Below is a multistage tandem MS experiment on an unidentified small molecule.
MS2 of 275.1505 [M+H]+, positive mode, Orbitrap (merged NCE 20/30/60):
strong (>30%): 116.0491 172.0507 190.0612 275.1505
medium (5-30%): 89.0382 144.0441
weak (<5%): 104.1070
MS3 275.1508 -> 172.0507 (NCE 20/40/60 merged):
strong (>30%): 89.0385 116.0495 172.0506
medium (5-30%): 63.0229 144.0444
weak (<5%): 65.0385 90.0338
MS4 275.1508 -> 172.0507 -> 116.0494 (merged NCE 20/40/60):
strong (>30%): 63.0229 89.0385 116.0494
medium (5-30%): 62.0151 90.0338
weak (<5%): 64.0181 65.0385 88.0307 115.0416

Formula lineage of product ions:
C14H19N4O2+ -(C5H13NO)-> C9H6N3O+ -(CN2O)-> C8H6N+
FORMULA	C14H18N4O2
SMILES	CC(C)C(CO)NC(=O)c1cc(-c2ccncc2)n[nH]1
